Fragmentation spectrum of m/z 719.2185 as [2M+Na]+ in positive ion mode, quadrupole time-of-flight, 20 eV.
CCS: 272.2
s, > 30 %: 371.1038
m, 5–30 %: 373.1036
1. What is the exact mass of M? 348.1144
2. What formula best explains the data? C17H20N2O4S
